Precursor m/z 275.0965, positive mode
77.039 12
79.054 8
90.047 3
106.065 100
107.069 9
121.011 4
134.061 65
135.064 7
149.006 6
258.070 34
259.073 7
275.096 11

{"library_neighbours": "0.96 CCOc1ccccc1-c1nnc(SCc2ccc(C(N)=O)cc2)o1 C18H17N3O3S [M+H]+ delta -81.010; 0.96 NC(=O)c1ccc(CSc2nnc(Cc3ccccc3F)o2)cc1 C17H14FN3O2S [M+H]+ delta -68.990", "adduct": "[M+H]+", "neutral_mass": "274.0888", "candidate_formulas": "C13H20ClO2P (+1.0 ppm), C13H14N4OS (+1.4 ppm), C9H19FO6S (+2.1 ppm), C12H16ClFN2O2 (+2.9 ppm), C14H15N2O2P (+7.7 ppm); 32 CHNOPSFCl formulas within 10 ppm", "formula": "C13H14N4OS", "neutral_losses": "H3N (ammonia) to 258.070", "rdbe": "9", "smiles": "NC(=O)c1ccc(CSc2nnc(C3CC3)[nH]2)cc1", "instrument": "Bruker timsTOF Pro 2", "collision_energy": "stepped 20/40/60 eV", "ccs": "158.6"}
